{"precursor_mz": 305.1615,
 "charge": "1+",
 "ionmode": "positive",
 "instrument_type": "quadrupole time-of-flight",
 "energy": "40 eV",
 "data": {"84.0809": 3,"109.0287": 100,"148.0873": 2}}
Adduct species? [M+H]+. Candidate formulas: C15H20N4O3 (+2.2 ppm), C15H28O2S2 (+3.8 ppm), C10H21ClN8O (+5.1 ppm), C15H23ClF2N2 (+8.0 ppm); 20 CHNOPSFCl formulas within 10 ppm. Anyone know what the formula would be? C15H20N4O3. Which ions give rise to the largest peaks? 109.0287 C6H5O2+, 84.0809 C5H10N+. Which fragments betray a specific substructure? 84.0809 = tetrahydropyridinium (piperidine type). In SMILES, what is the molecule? COCc1n[nH]c(C2CCCCN2C(=O)c2ccoc2C)n1.
